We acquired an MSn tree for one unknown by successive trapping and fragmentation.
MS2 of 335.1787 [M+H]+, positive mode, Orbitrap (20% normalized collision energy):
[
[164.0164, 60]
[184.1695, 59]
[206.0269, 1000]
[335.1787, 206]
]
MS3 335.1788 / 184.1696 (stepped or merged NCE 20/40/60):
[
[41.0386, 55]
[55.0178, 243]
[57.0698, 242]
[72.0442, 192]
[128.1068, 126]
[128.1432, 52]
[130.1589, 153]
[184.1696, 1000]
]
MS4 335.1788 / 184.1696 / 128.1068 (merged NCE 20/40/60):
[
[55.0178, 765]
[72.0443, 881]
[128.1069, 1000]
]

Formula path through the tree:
C18H27N2O2S+, minus C7H5NOS gives C11H22NO+, minus C4H8 gives C7H14NO+
- Elemental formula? C18H26N2O2S
- Assigned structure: CCCCN(CCCC)C(=O)CCn1c(=O)sc2ccccc21
